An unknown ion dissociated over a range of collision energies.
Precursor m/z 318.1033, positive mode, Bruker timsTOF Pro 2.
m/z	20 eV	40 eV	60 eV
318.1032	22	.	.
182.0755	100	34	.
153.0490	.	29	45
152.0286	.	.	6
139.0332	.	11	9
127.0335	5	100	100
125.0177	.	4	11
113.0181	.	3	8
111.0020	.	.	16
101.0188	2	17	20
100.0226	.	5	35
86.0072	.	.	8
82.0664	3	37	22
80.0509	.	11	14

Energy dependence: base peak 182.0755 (C8H12N3S+) at low CE -> 127.0335 (C5H7N2S+) at high CE.
How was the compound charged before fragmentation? [M+H]+
Formula: C14H15N5O2S
What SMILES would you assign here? c1csc(N2CCN(Cc3nc(-c4ccoc4)no3)CC2)n1
